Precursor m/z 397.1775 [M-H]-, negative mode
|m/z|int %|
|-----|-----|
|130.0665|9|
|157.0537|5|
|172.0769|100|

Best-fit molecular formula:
C22H26N2O5
Canonical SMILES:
CCc1ccc(-c2cc(C(=O)N3CC4(CCOCC4)CC3CC(=O)O)no2)cc1
Instrument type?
Bruker timsTOF Pro 2
Which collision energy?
40 eV
Collision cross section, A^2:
206.9
